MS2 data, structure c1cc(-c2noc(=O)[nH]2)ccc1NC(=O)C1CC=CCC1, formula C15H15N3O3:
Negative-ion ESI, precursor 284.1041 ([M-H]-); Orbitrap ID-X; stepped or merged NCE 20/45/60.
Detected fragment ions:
41.998 | 31% / 133.041 | 6% / 241.098 | 11% / 284.103 | 100%
